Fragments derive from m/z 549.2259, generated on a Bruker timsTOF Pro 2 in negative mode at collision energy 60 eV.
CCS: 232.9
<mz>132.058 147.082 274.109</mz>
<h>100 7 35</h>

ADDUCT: [2M-H]-
NEUTRAL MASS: 275.1158
FORMULA: C15H17NO4
GROUPS: carboxylic acid; lactam; methoxy; benzene ring
NAME: 1-cyclopropyl-2-(4-methoxyphenyl)-5-oxopyrrolidine-3-carboxylic acid
SMILES: C(=O)(O)C1CC(=O)N(C2CC2)C1c1ccc(OC)cc1
